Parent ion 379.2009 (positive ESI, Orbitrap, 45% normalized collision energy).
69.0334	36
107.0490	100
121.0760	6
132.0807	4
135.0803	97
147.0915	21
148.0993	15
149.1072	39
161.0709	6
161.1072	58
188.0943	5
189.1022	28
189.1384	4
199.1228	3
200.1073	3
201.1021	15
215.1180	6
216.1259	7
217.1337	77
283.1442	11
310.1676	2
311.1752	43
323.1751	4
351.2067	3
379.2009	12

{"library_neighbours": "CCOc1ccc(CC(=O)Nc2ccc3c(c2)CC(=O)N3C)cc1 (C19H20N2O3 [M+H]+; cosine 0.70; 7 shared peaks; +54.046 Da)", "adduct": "[M+H]+", "candidate_formulas": "C23H26N2O3 (-1.9 ppm), C15H28ClFN6O2 (-2.7 ppm), C13H27ClF4N6 (+3.8 ppm); 31 CHNOPSFCl formulas within 5 ppm", "formula": "C23H26N2O3", "fragments": "217.1337 C13H17N2O+; 135.0803 C9H11O+; 107.0490 C7H7O+", "groups": "amide, benzene ring", "smiles": "C1Cc2cc(NC(=O)Cc3ccc(OCC)cc3)ccc2N(C(=O)C2CC2)C1"}
